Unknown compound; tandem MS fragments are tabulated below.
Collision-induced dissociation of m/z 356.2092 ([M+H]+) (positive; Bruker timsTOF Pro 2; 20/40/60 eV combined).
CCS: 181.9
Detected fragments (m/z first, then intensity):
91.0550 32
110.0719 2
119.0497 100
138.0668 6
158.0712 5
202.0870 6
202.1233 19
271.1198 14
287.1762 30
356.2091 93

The [M+H]+ assignment implies a neutral mass of 356.2092 - 1.0073 = 355.2019 Da.
33 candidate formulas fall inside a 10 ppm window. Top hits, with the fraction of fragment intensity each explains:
C16H26FN5O3 -0.1 ppm, 98%
C19H25N5O2 +3.1 ppm, 100%
C14H26ClN9 +5.5 ppm, 98%
C14H23F2N9 -7.1 ppm, 97%
The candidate C19H25N5O2 wins on explained fragment intensity; error +3.1 ppm, RDBE 10.
Observed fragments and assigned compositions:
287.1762 C17H23N2O2+, loss of C2H3N3
271.1198 C14H15N4O2+, loss of piperidine (C5H11N)
202.1233 C13H16NO+, loss of C6H10N4O
202.0870 C12H12NO2+, loss of C7H14N4
138.0668 C6H8N3O+, loss of C13H18N2O
119.0497 C8H7O+, loss of C11H19N5O
91.0550 C7H7+, loss of C12H19N5O2; benzyl/tropylium
Cleaved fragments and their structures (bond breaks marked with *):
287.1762 *CCCC(=O)NCc1cccc(C(=O)N2CCCCC2)c1
271.1198 *C(=O)c1cccc(CNC(=O)CCCn2cncn2)c1
202.1233 *Cc1cccc(C(=O)N2CCCCC2)c1
202.0870 *CCCC(=O)NCc1cccc(C(*)=O)c1
Conclusion: N-{[3-(piperidine-1-carbonyl)phenyl]methyl}-4-(1H-1,2,4-triazol-1-yl)butanamide, C19H25N5O2, c1c(CNC(=O)CCCn2cncn2)cccc1C(=O)N1CCCCC1.
